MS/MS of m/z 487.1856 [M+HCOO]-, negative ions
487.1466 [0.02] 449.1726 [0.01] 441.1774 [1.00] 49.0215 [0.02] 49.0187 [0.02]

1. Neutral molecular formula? C25H25F3N2O2
2. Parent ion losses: CH2O2 (formic acid from the adduct) to 441.1774
3. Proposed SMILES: CC1Cc2c([nH]c3ccccc23)C(c2c(F)cc(C=CC(=O)O)cc2F)N1CC(C)(C)F
4. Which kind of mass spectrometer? Orbitrap ID-X
5. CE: NCE 15
